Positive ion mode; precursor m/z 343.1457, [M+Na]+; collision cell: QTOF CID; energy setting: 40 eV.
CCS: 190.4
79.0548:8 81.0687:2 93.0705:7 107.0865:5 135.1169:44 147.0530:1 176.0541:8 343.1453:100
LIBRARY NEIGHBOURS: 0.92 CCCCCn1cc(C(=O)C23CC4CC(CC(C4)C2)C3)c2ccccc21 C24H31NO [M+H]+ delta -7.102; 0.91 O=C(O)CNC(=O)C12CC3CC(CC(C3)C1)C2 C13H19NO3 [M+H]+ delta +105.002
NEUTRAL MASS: 320.1558
FORMULA: C17H24N2O2S
RDBE: 7
SMILES: Cc1cc(NC(=O)C(C)SC23CC4CC(CC(C4)C2)C3)no1
